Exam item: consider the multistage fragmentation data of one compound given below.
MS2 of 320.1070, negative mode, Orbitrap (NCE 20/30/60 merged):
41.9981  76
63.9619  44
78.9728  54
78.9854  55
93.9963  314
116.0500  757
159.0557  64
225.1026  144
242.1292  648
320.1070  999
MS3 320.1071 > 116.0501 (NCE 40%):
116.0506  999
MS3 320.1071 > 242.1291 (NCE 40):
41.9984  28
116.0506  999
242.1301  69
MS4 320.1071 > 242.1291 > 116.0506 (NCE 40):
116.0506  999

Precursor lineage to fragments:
C15H18N3O3S- -(C7H12N2O3S)-> C8H6N-
C15H18N3O3S- -(CH2O2S)-> C14H16N3O- -(C6H10N2O)-> C8H6N-
Adduct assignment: [M-H]-. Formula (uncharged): C15H19N3O3S. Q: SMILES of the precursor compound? CS(=O)(=O)N1CCCC(NC(=O)c2cc3ccccc3[nH]2)C1.
